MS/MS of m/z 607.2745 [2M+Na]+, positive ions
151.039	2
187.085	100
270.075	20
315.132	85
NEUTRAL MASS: 292.1423
FORMULA: C15H20N2O4
FRAGMENTS: 315.132 C15H20N2NaO4+; 270.075 C13H13NNaO4+; 187.085 C9H12N2NaO+
NAME: 3-{[2-(dimethylcarbamoyl)phenyl]carbamoyl}-2,2-dimethylpropanoic acid
SMILES: CN(C)C(=O)c1ccccc1NC(=O)CC(C)(C)C(=O)O
INSTRUMENT: Bruker timsTOF Pro 2
COLLISION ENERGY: 60 eV
CCS: 230.7
